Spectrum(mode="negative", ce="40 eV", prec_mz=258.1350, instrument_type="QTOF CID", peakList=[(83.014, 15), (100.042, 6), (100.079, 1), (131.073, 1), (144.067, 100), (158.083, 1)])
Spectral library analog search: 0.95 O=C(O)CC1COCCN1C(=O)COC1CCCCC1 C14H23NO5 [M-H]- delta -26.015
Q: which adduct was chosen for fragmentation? [M-H]-
Suggest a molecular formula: C12H21NO5
Give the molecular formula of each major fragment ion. 144.067 C6H10NO3-, 100.042 C4H6NO2-, 83.014 C4H3O2-
Q: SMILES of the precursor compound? CC(C)(C)OCC(=O)N1CCOCC1CC(=O)O
Name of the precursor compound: 2-{4-[2-(tert-butoxy)acetyl]morpholin-3-yl}acetic acid
